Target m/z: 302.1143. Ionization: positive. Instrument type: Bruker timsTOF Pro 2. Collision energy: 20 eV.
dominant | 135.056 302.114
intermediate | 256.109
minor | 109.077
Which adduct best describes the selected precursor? [M+H]+
If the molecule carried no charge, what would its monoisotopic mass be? 301.1063
Formula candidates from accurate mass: C8H12F5N7 (-1.4 ppm), C15H15N3O4 (+2.5 ppm), C13H17F2N3OS (+3.3 ppm), C11H19F3NO3P (+5.2 ppm); 38 CHNOPSFCl formulas within 10 ppm
Suggest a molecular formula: C15H15N3O4
Molecule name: 2-[3-(1-cyclopropyl-1H-pyrazole-4-amido)phenoxy]acetic acid
Translate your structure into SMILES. O=C(O)COc1cccc(NC(=O)c2cnn(C3CC3)c2)c1
